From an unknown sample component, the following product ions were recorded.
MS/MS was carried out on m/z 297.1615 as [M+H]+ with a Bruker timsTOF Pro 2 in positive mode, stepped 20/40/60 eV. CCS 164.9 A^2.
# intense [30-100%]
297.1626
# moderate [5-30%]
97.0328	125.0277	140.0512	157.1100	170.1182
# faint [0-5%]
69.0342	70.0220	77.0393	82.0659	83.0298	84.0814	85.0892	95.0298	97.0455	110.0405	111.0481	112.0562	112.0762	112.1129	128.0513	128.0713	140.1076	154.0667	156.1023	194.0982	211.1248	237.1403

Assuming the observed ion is [M+H]+, M is 297.1615 - 1.0073 = 296.1542 Da.
Within 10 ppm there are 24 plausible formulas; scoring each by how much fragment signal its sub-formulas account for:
C15H21FN2O3 +2.0 ppm, 100%
C9H22FN6O2P +5.5 ppm, 66%
C10H24N4O4S +8.1 ppm, 86%
C12H25FN2O3S -9.3 ppm, 56%
m/z 112.0562 is explained by C15H21FN2O3 as C6H7FN+; no subformula of C10H24N4O4S matches it.
Final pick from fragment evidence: C15H21FN2O3, at +2.0 ppm, RDBE 6.
The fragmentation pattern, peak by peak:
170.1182 C9H16NO2+, loss of C6H6FNO
157.1100 C8H15NO2+, loss of C7H7FNO
140.0512 C7H7FNO+, loss of C8H15NO2
125.0277 C6H4FNO+, loss of C9H18NO2
112.0562 C6H7FN+, loss of C9H15NO3
97.0328 C5H4FN+, loss of C10H18NO3
Rough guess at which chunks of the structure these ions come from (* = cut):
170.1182 *CN1CC(C)(C)OC2COCC21
157.1100 *N1CC(C)(C)OC2COCC21
140.0512 *Cc1nc(OC)ccc1F
125.0277 *c1nc(OC)ccc1F
Spectrum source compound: COc1ccc(F)c(CN2CC(C)(C)OC3COCC32)n1, C15H21FN2O3.
